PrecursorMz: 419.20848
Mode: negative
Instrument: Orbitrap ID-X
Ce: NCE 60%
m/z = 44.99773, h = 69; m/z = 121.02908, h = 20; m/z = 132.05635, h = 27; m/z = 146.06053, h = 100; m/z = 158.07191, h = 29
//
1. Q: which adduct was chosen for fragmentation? [M-H]-
2. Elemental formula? C24H28N4O3
3. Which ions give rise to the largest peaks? 158.07191 C9H8N3-, 146.06053 C9H8NO-, 132.05635 C7H6N3-
4. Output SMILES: COCCn1c(NC(=O)C2(C)CCCN(C(=O)c3ccccc3)C2)nc2ccccc21
